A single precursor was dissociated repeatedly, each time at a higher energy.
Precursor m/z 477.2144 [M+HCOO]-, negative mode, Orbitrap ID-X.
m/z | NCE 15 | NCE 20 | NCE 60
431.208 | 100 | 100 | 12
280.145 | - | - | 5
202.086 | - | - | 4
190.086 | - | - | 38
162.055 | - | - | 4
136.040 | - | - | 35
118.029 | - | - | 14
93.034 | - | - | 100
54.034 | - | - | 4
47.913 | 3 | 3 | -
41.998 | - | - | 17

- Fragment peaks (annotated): 431.208 C25H27N4O3-, 118.029 C7H4NO-, 41.998 CNO-
- Identify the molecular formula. C25H28N4O3
- SMILES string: COc1ccccc1C(=O)NC1CCN(C(=O)c2cc(-c3ccc(C)cc3C)n[nH]2)CC1
